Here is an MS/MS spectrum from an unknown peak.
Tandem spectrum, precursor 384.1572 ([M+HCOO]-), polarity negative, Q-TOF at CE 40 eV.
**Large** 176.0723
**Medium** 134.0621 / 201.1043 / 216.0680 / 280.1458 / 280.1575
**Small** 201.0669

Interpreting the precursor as [M+HCOO]- gives M = 384.1572 - 44.9982, i.e. 339.1590 Da.
Searched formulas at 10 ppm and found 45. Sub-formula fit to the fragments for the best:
C12H21N9OS +0.1 ppm, 100%
C19H21N3O3 +2.1 ppm, 100%
C17H18FN7 -5.2 ppm, 100%
Spectrum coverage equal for C19H21N3O3 and C17H18FN7. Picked C19H21N3O3, +2.1 ppm, RDBE 11.
Fragment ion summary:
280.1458 C17H18N3O-, loss of C3H4O4
216.0680 C12H10NO3-, loss of C8H12N2O2
201.1043 C12H13N2O-, loss of C8H9NO4
176.0723 C10H10NO2-, loss of C10H12N2O3
134.0621 C8H8NO-, loss of C12H14N2O4
This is 2-[3-(2-oxopyrrolidin-1-yl)phenoxy]-N-[1-(pyridin-3-yl)ethyl]acetamide (C19H21N3O3): O=C1CCCN1c1cccc(OCC(=O)NC(C)c2cccnc2)c1
